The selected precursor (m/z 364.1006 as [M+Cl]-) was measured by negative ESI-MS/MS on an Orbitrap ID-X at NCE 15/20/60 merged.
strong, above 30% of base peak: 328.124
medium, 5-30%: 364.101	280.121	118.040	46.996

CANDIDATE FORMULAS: C16H19N5OS (+0.5 ppm), C13H17F2N5O3 (+3.8 ppm), C13H17F6N3 (-4.5 ppm), C11H19F4N5S (+4.5 ppm); 22 CHNOPSFCl formulas within 5 ppm
FORMULA: C16H19N5OS
PRECURSOR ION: C16H19ClN5OS-
NEUTRAL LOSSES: ClH (hydrogen chloride) to 328.124
SMILES: CSCCC(C(=O)NCc1nnc2ccccn12)n1cccc1
NAME: 4-(methylsulfanyl)-2-(1H-pyrrol-1-yl)-N-([1,2,4]triazolo[4,3-a]pyridin-3-ylmethyl)butanamide
